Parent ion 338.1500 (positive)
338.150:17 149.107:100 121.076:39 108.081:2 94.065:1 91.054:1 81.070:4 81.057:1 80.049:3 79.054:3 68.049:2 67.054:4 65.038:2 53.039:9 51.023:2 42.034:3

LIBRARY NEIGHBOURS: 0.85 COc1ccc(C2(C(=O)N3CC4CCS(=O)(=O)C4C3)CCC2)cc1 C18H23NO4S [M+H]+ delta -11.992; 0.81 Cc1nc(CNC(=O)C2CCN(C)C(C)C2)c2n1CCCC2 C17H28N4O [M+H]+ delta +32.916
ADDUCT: [M+H]+
CANDIDATE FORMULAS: C19H19N3O3 (+0.2 ppm), C13H24ClF4NO2 (-1.3 ppm), C9H17F2N9O3 (+1.4 ppm), C8H22ClF2N7O3 (-4.0 ppm); 25 CHNOPSFCl formulas within 5 ppm
FORMULA: C19H19N3O3
FRAGMENTS: 149.107 C9H13N2+, 121.076 C7H9N2+, 53.039 C4H5+
SMILES: Cn1nc(CNC(=O)c2cc(=O)c3ccccc3o2)c2c1CCCC2
INSTRUMENT: Orbitrap ID-X, MSn scans merged into one pseudo-MS2
COLLISION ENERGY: NCE 20/30/40/60 merged
